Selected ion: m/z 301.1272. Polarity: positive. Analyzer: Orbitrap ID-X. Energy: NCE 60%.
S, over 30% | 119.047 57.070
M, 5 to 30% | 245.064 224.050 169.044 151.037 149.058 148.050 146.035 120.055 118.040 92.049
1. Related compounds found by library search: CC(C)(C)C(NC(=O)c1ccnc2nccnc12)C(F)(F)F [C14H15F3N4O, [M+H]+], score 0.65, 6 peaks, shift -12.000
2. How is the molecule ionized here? [M+H]+
3. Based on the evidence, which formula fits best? C13H15F3N4O
4. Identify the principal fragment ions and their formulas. 245.064 C9H8F3N4O+, 148.050 C7H6N3O+, 146.035 C7H4N3O+, 120.055 C6H6N3+, 119.047 C6H5N3+, 118.040 C6H4N3+, 92.049 C6H6N+, 57.070 C4H9+
5. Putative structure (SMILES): CC(C)(C)C(NC(=O)c1ccnc2[nH]ncc12)C(F)(F)F
